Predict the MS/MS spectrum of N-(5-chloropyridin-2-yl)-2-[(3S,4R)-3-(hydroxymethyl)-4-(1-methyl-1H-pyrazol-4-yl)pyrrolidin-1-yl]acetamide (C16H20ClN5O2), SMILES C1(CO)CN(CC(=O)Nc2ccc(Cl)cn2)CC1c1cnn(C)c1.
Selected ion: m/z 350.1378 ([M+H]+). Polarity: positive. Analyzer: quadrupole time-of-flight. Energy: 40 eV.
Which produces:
- 95.061(65) = C5H7N2+
- 121.076(35) = C7H9N2+
- 135.092(19) = C8H11N2+
- 138.103(30) = C7H12N3+
- 141.022(28) = C6H6ClN2+
- 147.092(14) = C9H11N2+
- 151.087(26) = C8H11N2O+
- 164.119(28) = C9H14N3+
- 169.017(53) = C7H6ClN2O+
- 194.129(100) = C10H16N3O+
Ion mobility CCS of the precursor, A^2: 188.3
